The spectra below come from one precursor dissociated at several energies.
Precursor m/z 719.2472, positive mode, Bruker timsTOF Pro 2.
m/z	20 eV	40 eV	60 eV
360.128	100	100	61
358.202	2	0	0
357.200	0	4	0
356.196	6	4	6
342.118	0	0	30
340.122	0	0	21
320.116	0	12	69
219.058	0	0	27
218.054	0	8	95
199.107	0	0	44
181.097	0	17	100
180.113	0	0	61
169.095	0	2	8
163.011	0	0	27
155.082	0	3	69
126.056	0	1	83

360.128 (C14H17F3N5O3+) dominates at low energy and 181.097 (C9H13N2O2+) at high energy.
{"adduct": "[2M+H]+", "fragments": "360.128 C14H17F3N5O3+; 340.122 C14H16F2N5O3+; 181.097 C9H13N2O2+; 180.113 C9H14N3O+; 163.011 C5H2F3N2O+", "formula": "C14H16F3N5O3", "smiles": "CNC(=O)C1CC(=O)N(C2CN(C(=O)c3nc[nH]c3C(F)(F)F)C2)C1"}
